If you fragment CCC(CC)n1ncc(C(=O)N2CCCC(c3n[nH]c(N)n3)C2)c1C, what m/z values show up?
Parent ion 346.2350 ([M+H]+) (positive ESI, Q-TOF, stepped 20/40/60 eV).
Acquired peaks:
(82.0283 0.020) C4H4NO+,(109.0398 1.000) C5H5N2O+,(153.1390 0.021) C9H17N2+,(179.1186 0.496) C10H15N2O+,(194.1040 0.068) C8H12N5O+,(346.2363 0.332) C17H28N7O+
Ion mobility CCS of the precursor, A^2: 187.7
